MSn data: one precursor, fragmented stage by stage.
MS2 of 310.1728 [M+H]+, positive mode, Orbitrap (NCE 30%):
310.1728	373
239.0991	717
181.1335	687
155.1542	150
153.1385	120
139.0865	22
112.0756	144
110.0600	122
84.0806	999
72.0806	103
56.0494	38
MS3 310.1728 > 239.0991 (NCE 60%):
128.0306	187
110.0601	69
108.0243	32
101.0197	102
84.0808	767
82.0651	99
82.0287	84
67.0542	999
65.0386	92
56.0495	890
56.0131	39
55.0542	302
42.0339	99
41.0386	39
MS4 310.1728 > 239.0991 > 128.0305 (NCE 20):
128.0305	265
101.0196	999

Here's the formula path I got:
C16H22F2N3O+ -(C4H9N)-> C12H13F2N2O+ -(C6H9NO)-> C6H4F2N+
Question: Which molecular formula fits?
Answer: C16H21F2N3O
Question: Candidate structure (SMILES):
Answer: O=C(Nc1cc(F)ccc1F)N1CCCC(N2CCCC2)C1
